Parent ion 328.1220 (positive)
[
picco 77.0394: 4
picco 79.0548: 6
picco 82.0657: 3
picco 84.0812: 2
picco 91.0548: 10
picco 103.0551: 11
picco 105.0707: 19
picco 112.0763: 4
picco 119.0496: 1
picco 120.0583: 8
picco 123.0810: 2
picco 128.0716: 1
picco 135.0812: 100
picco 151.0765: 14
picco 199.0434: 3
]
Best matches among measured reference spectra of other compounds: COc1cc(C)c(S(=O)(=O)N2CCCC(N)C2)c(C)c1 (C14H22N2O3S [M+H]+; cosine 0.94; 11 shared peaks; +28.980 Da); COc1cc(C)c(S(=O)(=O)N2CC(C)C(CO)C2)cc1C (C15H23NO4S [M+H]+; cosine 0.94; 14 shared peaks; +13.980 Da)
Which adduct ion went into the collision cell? [M+H]+
Candidate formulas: C15H21NO5S (+2.1 ppm), C9H19F5N3O2P (+3.7 ppm), C11H21NO10 (-5.6 ppm), C14H22N3O2PS (-7.1 ppm), C15H18FNO6 (+8.9 ppm); 49 CHNOPSFCl formulas within 10 ppm
What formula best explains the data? C15H21NO5S
Canonical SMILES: COc1cc(C)c(S(=O)(=O)N2CCC(C(=O)O)CC2)cc1C
So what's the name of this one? 1-(4-methoxy-2,5-dimethylbenzenesulfonyl)piperidine-4-carboxylic acid
MS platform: Bruker timsTOF Pro 2
Collision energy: 40 eV
Collision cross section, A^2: 173.0
